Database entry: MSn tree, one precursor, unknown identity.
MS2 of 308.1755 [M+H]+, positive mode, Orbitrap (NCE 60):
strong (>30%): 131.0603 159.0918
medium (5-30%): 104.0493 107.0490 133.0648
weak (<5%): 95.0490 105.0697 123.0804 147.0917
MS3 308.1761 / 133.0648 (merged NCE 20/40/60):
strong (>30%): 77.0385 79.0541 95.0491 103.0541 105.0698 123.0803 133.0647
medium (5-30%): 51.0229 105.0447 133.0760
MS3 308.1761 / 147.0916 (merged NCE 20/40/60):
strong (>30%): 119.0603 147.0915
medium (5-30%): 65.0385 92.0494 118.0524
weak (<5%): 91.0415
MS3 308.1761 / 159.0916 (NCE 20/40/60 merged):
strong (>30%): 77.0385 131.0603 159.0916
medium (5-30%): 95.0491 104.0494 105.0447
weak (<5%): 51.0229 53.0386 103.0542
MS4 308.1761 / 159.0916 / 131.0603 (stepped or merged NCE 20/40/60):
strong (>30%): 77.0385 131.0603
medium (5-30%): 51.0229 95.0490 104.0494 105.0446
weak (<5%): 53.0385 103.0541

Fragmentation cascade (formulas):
C19H22N3O+, minus C10H13N3 gives C9H9O+
C19H22N3O+, minus C10H11NO gives C9H11N2+
C19H22N3O+, minus C9H11NO gives C10H11N2+, minus C2H4 gives C8H7N2+
Formula: C19H21N3O
Smiles: CCn1nc(CNC(=O)c2cc(C)cc(C)c2)c2ccccc21
Name: N-[(1-ethyl-1H-indazol-3-yl)methyl]-3,5-dimethylbenzamide
